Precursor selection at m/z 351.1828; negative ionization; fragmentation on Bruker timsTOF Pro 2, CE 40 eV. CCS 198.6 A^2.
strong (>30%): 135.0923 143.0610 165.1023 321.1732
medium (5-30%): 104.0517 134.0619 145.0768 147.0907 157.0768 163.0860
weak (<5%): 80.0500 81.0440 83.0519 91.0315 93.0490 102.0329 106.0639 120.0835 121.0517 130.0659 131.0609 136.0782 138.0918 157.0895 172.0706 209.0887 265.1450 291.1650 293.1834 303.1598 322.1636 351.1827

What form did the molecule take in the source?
[M-H]-
Which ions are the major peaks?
321.1732 C19H21N4O-, 165.1023 C9H13N2O-, 143.0610 C9H7N2-
Losses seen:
CH2O (formaldehyde) to 321.1732
Empirical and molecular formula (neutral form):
C20H24N4O2
Which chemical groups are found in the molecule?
alcohol; benzene ring; pyridine; pyrazole
In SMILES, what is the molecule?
Cn1cc(C2OCCCC2CNc2nc3ccccc3cc2CO)cn1
Identified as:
[2-({[(2R,3S)-2-(1-methyl-1H-pyrazol-4-yl)oxan-3-yl]methyl}amino)quinolin-3-yl]methanol
